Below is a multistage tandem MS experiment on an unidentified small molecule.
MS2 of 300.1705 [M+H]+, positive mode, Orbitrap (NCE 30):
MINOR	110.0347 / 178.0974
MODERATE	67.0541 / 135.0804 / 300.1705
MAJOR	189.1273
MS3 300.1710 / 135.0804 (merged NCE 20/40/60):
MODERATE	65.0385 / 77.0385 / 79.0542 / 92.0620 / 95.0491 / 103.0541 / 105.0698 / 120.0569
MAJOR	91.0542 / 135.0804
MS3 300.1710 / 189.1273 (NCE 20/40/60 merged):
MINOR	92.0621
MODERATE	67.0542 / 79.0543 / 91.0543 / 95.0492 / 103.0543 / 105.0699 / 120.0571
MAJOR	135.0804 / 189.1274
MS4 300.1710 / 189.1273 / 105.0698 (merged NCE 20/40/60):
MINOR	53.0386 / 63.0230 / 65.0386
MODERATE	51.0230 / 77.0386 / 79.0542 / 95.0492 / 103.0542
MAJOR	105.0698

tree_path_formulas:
C17H22N3O2+, minus C8H11N3O gives C9H11O+
C17H22N3O2+, minus C4H5N3O gives C13H17O+, minus C5H8O gives C8H9+
{"formula": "C17H21N3O2", "smiles": "COc1cc(C2(C(=O)Nc3cn[nH]c3)CCCC2)ccc1C"}
